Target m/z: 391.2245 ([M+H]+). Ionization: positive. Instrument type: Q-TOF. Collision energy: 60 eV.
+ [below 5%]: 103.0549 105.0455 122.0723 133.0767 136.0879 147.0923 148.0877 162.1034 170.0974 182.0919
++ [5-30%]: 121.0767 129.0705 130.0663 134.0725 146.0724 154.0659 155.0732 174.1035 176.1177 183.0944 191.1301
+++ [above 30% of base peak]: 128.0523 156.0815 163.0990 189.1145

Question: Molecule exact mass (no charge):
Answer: 390.2168
Question: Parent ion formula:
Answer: C22H27N6O+
Question: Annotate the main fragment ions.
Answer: 189.1145 C10H13N4+, 163.0990 C8H11N4+, 156.0815 C11H10N+, 155.0732 C11H9N+, 154.0659 C11H8N+
Question: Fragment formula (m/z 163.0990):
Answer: C8H11N4+
Question: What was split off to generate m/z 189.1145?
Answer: C12H14N2O
Question: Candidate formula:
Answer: C22H26N6O
Question: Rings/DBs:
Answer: 13
Question: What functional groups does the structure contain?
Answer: amide, secondary amine, aniline nitrogen, benzene ring, pyridine, pyrrolidine, pyrimidine
Question: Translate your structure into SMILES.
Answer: Cc1nc(C(N)=O)nc(N2CCC(NC(C)c3nccc4ccccc34)C2)c1C
